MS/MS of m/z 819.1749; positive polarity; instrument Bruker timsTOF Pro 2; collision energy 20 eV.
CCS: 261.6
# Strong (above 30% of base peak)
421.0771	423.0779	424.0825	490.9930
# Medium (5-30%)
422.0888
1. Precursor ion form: [2M+Na]+
2. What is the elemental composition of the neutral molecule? C17H20Cl2N4O3
